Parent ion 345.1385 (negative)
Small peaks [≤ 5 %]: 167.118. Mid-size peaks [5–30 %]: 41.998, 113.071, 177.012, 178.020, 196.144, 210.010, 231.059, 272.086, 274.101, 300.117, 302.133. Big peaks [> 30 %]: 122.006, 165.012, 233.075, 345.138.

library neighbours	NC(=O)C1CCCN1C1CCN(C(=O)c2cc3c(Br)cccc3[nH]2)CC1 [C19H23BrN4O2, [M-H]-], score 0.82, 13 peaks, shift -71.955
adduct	[M-H]-
formula	C17H22N4O2S
fragments	302.133 C16H20N3OS-; 300.117 C16H18N3OS-; 272.086 C14H14N3OS-; 233.075 C12H13N2OS-; 231.059 C12H11N2OS-; 177.012 C8H5N2OS-; 165.012 C7H5N2OS-; 122.006 C6H4NS-
rdbe	9
smiles	c1c(C(=O)N2CCC(N3CCCC3C(N)=O)CC2)[nH]c2sccc12
name	1-(1-{6H-thieno[2,3-b]pyrrole-5-carbonyl}piperidin-4-yl)pyrrolidine-2-carboxamide
instrument	Orbitrap ID-X
collision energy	NCE 45
